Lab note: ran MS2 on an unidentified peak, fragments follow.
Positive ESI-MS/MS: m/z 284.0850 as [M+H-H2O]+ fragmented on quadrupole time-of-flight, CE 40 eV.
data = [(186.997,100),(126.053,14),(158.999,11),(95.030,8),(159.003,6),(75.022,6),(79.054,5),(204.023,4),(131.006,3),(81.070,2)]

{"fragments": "186.997 C8H5ClFO2+; 95.030 C6H4F+; 79.054 C6H7+", "formula": "C14H17ClFNO3", "smiles": "COc1cc(Cl)c(F)c(C(=O)NCC2CCCC2O)c1"}
